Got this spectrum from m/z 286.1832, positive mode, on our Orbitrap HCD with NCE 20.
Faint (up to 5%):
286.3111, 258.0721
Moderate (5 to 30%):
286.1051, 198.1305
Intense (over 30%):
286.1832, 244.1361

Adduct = [M+H]+
Formula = C14H27NO3Si
Fragments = 244.1361 C11H22NO3Si+; 198.1305 C10H20NOSi+
Neutral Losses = C3H6 (propene) to 244.1361
Rdbe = 3
Smiles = CC(C)OC(=O)C12CCCN1CC(O[Si](C)(C)C)C2
